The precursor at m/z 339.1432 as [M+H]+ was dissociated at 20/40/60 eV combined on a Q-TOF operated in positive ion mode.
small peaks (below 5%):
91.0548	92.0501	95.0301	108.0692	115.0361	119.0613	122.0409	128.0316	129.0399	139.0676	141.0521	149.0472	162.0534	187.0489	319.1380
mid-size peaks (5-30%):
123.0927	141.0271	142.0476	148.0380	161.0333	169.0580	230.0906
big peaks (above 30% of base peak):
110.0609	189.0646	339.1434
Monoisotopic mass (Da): 338.1354
PRECURSOR_FORMULA: C16H18F3N4O+
Annotated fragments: 230.0906 C10H11F3N3+, 189.0646 C8H8F3N2+, 161.0333 C6H4F3N2+
Molecular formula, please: C16H17F3N4O
What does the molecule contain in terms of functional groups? amide; pyridine; pyrazole; trifluoromethyl
Structure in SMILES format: Cc1cc(N(C)C(=O)Cn2nc(C(F)(F)F)c3c2CCC3)ccn1
